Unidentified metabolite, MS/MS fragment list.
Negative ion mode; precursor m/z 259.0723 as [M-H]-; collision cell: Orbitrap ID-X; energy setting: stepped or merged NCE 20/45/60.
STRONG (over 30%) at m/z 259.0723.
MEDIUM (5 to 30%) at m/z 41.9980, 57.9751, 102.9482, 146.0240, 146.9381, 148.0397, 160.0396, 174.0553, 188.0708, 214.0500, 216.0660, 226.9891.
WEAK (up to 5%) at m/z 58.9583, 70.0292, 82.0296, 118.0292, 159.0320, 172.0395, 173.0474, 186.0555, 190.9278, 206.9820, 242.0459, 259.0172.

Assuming [M-H]-, subtracting the adduct gives 259.0723 + 1.0073 = 260.0796 Da for the neutral.
5 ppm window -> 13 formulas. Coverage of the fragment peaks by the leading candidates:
C11H14F2N2OS +0.3 ppm, 32%
C13H12N2O4 -0.5 ppm, 65%
C7H13N6O3P +3.5 ppm, 46%
C6H18ClN4O3P -3.6 ppm, 50%
Checked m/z 214.0500 again - fits C12H8NO3- under C13H12N2O4, nothing fits under C6H18ClN4O3P.
Fragment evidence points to C13H12N2O4; deviation -0.5 ppm, 9 rings plus double bonds.
My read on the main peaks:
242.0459 C13H8NO4-, loss of ammonia (H3N)
216.0660 C12H10NO3-, loss of isocyanic acid (CHNO)
214.0500 C12H8NO3-, loss of formamide (or NH3 + CO) (CH3NO)
188.0708 C11H10NO2-, loss of C2HNO2
174.0553 C10H8NO2-, loss of C3H3NO2
160.0396 C9H6NO2-, loss of C4H5NO2
148.0397 C8H6NO2-, loss of C5H5NO2
146.0240 C8H4NO2-, loss of C5H7NO2
41.9980 CNO-, loss of C12H11NO3; cyanate
Fragment-to-structure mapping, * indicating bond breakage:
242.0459 *C(=O)CCC(C(*)=O)N1Cc2ccc(O)cc2C1=O
188.0708 *CCC(*)N1Cc2ccc(O)cc2C1=O
174.0553 *CC(*)N1Cc2ccc(O)cc2C1=O
160.0396 *C(*)N1Cc2ccc(O)cc2C1=O
Our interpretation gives 3-(6-hydroxy-1-oxoisoindolin-2-yl)piperidine-2,6-dione (C13H12N2O4): O=C1CCC(N2Cc3ccc(O)cc3C2=O)C(=O)N1
